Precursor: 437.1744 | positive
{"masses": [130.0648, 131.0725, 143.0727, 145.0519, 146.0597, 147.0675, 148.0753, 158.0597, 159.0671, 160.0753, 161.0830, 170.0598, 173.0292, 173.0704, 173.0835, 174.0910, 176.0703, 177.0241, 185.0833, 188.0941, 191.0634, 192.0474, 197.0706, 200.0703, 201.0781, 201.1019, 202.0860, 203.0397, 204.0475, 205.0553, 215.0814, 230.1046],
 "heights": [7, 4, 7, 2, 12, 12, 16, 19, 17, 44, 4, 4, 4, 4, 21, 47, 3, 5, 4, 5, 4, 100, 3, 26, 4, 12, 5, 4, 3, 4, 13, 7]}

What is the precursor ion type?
[M+H]+
Molecular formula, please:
C22H24N6O2S
Informative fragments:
130.0648 = indolylmethyl (quinolinium)
Rings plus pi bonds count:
14
What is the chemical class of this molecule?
Azoles / Tetrazoles
Can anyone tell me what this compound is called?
2-[1-(2-ethylphenyl)tetrazol-5-yl]sulfanyl-N-[2-(6-methoxy-1H-indol-3-yl)ethyl]acetamide
Q: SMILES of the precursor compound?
CCc1ccccc1-n1nnnc1SCC(=O)NCCc1c[nH]c2cc(OC)ccc12
Instrument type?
Orbitrap ID-X
CE:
NCE 60%
